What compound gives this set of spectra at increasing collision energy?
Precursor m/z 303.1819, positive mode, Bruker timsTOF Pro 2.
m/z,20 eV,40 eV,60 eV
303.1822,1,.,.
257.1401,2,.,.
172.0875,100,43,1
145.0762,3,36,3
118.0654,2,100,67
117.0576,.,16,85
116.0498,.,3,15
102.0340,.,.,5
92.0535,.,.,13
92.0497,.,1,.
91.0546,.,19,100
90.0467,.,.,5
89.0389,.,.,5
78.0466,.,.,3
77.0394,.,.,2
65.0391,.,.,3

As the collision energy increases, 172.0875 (C10H10N3+) gives way to 91.0546 (C7H7+) as the dominant ion.
How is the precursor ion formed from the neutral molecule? [M+H]+. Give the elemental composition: C16H22N4O2. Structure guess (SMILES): CCOC1COCC1NCc1ccc(-n2cncn2)c(C)c1.
